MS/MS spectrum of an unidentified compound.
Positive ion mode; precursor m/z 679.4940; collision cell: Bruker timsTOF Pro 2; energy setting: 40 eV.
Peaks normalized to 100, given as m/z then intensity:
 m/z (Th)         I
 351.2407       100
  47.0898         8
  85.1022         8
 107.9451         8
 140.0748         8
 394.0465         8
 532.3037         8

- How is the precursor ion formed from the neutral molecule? [2M+Na]+
- Best-fit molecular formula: C21H32N2O
- Detected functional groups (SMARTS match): amide, secondary amine, benzene ring, piperidine, pyrrolidine
- Compound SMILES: CC(C)Cc1ccc(CC(=O)N2CCC(C3CCNC3)CC2)cc1
- Give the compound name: 2-[4-(2-methylpropyl)phenyl]-1-[4-(pyrrolidin-3-yl)piperidin-1-yl]ethan-1-one
